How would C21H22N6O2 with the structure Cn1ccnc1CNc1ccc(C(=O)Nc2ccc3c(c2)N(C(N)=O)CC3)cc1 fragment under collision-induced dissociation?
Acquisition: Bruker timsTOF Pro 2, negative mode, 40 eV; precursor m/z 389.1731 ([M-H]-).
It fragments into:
81.046 32
131.062 25
157.040 21
159.056 124
224.095 235
237.101 62
250.099 999
251.106 733
264.114 905
346.167 324
